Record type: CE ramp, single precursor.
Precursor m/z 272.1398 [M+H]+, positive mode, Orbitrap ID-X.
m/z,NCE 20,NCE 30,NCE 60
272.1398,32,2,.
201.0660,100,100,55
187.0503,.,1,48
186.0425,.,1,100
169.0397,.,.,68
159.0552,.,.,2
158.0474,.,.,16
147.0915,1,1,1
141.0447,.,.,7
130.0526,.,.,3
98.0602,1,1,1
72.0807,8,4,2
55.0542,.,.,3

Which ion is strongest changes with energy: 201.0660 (C11H9N2O2+) at the low end, 186.0425 (C10H6N2O2+) at the high end.
Elemental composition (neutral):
C15H17N3O2
SMILES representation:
COc1ccc2cc(NC(=O)N3CCCC3)ccc2n1
